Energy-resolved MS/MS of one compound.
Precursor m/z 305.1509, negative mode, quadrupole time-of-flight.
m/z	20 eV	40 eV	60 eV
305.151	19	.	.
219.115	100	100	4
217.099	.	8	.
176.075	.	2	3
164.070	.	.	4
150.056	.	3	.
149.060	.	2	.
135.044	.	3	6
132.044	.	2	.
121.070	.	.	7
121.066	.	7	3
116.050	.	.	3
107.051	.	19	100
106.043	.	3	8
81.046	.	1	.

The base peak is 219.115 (C12H15N2O2-) when the collision energy is low and 107.051 (C7H7O-) when it is high.
1. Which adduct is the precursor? [M-H]-
2. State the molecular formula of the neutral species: C16H22N2O4
3. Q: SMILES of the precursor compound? c1c(C)ccc(C(=O)N2CCN(C(C)CC(=O)O)CC2)c1O
4. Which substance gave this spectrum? 3-[4-(2-hydroxy-4-methylbenzoyl)piperazin-1-yl]butanoic acid
